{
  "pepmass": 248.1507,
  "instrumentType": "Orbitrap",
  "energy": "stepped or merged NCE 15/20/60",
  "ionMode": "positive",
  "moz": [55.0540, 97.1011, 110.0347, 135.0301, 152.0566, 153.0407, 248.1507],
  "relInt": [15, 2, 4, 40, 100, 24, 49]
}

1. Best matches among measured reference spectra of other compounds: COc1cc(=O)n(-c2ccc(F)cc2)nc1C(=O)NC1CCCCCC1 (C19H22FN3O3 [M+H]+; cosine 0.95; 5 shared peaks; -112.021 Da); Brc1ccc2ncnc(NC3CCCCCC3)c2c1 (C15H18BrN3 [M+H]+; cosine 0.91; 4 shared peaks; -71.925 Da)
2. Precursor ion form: [M+H]+
3. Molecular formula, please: C12H17N5O
4. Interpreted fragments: 152.0566 C5H6N5O+, 135.0301 C5H3N4O+, 55.0540 C4H7+
5. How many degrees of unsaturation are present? 7
6. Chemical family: Organoheterocyclic compounds > Imidazopyrimidines > Purines and purine derivatives
7. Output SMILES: Nc1nc(OCC2CCCCC2)c2[nH]cnc2n1
